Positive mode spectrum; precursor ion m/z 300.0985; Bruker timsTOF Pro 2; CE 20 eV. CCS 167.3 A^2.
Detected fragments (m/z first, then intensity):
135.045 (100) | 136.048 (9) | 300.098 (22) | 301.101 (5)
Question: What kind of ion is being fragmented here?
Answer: [M+H]+
Question: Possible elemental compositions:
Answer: C15H13N3O4 (+2.1 ppm), C10H14ClN7O2 (+4.9 ppm), C11H19ClFNO5 (-7.9 ppm); 39 CHNOPSFCl formulas within 10 ppm
Question: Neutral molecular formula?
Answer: C15H13N3O4
Question: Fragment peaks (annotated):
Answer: 135.045 C8H7O2+
Question: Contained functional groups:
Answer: benzene ring, furan
Question: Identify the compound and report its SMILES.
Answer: Cc1occc1-c1nnc(NCc2cccc3c2OCO3)o1
